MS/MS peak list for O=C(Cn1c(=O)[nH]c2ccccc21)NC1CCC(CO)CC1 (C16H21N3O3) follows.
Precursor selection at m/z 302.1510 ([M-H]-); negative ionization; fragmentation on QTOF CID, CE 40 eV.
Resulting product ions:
strong (>30%): 145.0404 [C8H5N2O-]
medium (5-30%): 117.0454 [C7H5N2-] 132.0325 [C7H4N2O-] 133.0403 [C7H5N2O-] 147.0563 [C8H7N2O-] 173.0354 [C9H5N2O2-]
weak (<5%): 302.1502 [C16H20N3O3-]
